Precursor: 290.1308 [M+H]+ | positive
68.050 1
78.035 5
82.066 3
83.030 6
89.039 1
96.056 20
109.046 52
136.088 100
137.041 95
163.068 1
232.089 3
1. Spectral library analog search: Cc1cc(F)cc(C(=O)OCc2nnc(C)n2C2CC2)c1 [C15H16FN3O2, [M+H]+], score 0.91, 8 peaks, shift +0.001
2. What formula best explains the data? C15H16FN3O2
3. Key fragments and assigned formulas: 137.041 C8H6FO+, 109.046 C7H6F+
4. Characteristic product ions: 109.046 = fluorobenzyl
5. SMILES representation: c1cc(C)c(F)cc1C(=O)OCc1nnc(C)n1C1CC1
6. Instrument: Bruker timsTOF Pro 2
7. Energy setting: 40 eV
8. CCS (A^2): 168.1
